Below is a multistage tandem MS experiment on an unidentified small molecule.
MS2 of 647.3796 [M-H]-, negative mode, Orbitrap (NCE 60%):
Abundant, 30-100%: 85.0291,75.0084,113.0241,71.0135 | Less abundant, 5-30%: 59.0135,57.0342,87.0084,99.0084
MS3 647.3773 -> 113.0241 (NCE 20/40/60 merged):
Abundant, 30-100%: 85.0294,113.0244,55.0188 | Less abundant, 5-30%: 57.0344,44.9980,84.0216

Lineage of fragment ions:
C36H55O10- -(C31H50O7)-> C5H5O3-
Formula	C36H56O10
Smiles	O=C(O)C1OC(OC2CCC3(C)C(CCC4(C)C3CC=C3C5CC(C)(C)CCC5(C(=O)O)CCC34C)C2(C)CO)C(O)C(O)C1O
Main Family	Araliaceae
